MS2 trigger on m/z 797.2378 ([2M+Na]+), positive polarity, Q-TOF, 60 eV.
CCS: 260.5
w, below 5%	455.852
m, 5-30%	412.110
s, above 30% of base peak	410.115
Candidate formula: C21H22ClNO4
Q: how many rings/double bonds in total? 11
